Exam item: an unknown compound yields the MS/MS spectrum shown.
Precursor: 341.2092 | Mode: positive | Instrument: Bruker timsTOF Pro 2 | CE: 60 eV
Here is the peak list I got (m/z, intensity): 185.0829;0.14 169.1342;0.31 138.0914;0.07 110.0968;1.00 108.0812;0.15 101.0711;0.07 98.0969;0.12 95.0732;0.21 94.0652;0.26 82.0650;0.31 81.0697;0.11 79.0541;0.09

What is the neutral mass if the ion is [M+H]+? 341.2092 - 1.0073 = 340.2019 Da.
Of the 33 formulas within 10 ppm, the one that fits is C18H24N6O (+2.2 ppm, RDBE 10).
Product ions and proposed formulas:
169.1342 C9H17N2O+, loss of C9H8N4
110.0968 C7H12N+, loss of C11H13N5O
95.0732 C6H9N+, loss of C12H16N5O
94.0652 C6H8N+, loss of C12H17N5O
82.0650 C5H8N+, loss of C13H17N5O
Record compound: 2-{4-[({3-cyanoimidazo[1,2-a]pyridin-2-yl}(methyl)amino)methyl]piperidin-1-yl}-N-methylacetamide [C18H24N6O] CNC(=O)CN1CCC(CN(C)c2nc3ccccn3c2C#N)CC1
